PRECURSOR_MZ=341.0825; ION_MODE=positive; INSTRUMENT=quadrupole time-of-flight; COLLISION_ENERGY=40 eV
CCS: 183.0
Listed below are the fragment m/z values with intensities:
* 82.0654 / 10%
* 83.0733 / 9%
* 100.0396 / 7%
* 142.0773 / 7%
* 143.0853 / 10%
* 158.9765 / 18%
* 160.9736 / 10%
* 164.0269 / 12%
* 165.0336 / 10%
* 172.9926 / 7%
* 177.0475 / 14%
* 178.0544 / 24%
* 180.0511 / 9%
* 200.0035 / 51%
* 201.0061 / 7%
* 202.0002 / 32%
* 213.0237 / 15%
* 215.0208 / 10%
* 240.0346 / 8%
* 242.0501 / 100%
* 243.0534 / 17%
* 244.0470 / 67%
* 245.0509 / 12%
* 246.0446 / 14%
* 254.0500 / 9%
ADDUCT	[M+H]+
FRAGMENTS	242.0501 C12H14Cl2N+, 213.0237 C11H11Cl2+, 178.0544 C11H11Cl+
FORMULA	C16H18Cl2N2O2
GROUPS	amide; benzene ring; aryl chloride
SMILES	CC(=O)NCC(=O)N1CCC(=Cc2cc(Cl)ccc2Cl)CC1
NAME	N-(2-{4-[(2,5-dichlorophenyl)methylidene]piperidin-1-yl}-2-oxoethyl)acetamide
